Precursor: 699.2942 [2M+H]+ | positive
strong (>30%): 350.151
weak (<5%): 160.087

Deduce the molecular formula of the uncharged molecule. C20H19N3O3
Major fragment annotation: 350.151 C20H20N3O3+, 160.087 C9H10N3+
Annotated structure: COc1ccc2c(c1)OCC(C(=O)Nc1ccc(-c3c[nH]cn3)cc1)C2
Which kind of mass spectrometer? Bruker timsTOF Pro 2
CE: 40 eV
Collision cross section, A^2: 262.2
